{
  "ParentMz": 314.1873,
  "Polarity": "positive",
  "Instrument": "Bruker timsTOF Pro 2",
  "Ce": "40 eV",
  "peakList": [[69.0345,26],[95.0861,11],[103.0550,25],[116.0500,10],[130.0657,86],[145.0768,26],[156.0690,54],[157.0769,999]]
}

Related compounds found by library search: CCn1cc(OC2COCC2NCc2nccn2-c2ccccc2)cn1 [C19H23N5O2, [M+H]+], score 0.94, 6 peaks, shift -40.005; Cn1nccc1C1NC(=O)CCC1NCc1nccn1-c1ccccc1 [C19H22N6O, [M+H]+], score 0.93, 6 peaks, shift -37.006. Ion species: [M+H]+. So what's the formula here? C18H23N3O2. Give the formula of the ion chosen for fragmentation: C18H24N3O2+. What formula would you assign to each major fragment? 157.0769 C10H9N2+; 156.0690 C10H8N2+. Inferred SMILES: CC(C)C1OCCC1C(=O)NCc1nccn1-c1ccccc1. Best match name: N-[(1-phenyl-1H-imidazol-2-yl)methyl]-2-(propan-2-yl)oxolane-3-carboxamide.
